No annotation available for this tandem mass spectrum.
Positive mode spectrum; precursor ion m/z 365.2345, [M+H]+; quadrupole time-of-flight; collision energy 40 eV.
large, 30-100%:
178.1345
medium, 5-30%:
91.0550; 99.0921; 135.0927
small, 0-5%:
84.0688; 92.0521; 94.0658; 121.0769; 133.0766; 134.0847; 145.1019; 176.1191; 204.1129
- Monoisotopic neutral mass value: 364.2263
- Give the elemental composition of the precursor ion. C22H29N4O+
- Which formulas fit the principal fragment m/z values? 178.1345 C10H16N3+; 135.0927 C8H11N2+; 91.0550 C7H7+
- Interpret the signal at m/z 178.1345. C10H16N3+
- Which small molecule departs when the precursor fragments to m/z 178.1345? C12H13NO
- Substructure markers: 91.0550 = benzyl/tropylium
- Provide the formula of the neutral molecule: C22H28N4O
- What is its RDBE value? 11
- Which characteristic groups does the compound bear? tertiary amine, urea, benzene ring, pyridine, piperazine
- 2D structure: O=C(NC(c1ccccc1)C1CCC1)N1CCN(Cc2ccccn2)CC1
